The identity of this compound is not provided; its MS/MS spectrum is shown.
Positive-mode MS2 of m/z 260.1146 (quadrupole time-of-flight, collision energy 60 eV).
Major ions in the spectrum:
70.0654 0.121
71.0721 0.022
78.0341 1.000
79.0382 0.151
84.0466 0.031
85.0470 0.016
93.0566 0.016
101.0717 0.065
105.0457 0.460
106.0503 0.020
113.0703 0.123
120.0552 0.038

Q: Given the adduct [M+H]+, what is the neutral mass? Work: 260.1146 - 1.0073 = 259.1073 Da.
Formula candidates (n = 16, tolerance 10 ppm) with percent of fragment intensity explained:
C12H13N5O2 +1.5 ppm, 98%
C9H14FN5O3 -2.9 ppm, 98%
C10H18N3O3P -4.8 ppm, 98%
Tied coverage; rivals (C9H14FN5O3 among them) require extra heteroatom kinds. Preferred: C12H13N5O2, +1.5 ppm, RDBE 9.
MS2 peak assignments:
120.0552 C6H6N3+, loss of C6H8N2O2
113.0703 C5H9N2O+, loss of C7H5N3O
101.0717 C4H9N2O+, loss of C8H5N3O
78.0341 C5H4N+, loss of C7H10N4O2
70.0654 C4H8N+, loss of C8H6N4O2
Q: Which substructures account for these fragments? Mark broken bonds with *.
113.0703 *CN1CCCNC1=O
101.0717 *N1CCCNC1=O
78.0341 *c1ccccn1
The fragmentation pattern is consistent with O=C1NCCCN1Cc1nc(-c2ccccn2)no1, formula C12H13N5O2.
